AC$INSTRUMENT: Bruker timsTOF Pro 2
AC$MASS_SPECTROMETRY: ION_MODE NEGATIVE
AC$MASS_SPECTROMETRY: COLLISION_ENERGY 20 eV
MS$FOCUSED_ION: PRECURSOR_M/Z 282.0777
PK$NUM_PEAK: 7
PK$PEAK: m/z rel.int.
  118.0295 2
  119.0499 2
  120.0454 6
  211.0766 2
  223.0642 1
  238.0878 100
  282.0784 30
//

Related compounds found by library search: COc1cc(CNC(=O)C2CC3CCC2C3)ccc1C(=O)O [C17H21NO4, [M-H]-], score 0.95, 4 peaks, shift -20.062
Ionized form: [M-H]-
What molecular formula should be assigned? C16H13NO4
What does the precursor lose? CO2 (carbon dioxide) to 238.0878
What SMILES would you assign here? O=C(O)c1cccc(C(=O)NC2COc3ccccc32)c1
